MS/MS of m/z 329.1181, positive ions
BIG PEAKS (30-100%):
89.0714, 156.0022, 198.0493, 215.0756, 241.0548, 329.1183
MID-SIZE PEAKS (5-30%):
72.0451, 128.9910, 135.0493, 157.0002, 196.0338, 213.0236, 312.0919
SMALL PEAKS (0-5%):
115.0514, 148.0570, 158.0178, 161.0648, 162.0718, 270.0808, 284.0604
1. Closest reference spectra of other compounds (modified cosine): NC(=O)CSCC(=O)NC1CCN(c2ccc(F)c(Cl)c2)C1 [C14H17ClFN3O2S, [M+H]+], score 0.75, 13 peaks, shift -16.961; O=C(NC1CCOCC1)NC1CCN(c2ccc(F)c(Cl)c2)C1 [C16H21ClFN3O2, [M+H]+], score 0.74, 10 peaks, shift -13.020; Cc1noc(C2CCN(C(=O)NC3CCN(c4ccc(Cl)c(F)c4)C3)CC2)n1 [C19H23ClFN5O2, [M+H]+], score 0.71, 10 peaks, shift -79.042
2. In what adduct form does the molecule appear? [M+H]+
3. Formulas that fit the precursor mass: C16H22Cl2N2O (-0.3 ppm), C11H21FN2O6S (+1.2 ppm), C14H18ClFN4O2 (+1.8 ppm), C14H27Cl2O2P (-5.3 ppm); 65 CHNOPSFCl formulas within 10 ppm
4. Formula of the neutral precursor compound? C14H18ClFN4O2
5. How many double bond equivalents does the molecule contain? 7
6. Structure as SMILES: NC(=O)CCNC(=O)NC1CCN(c2ccc(F)c(Cl)c2)C1
7. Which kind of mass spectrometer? Bruker timsTOF Pro 2
8. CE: stepped 20/40/60 eV
9. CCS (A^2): 175.5
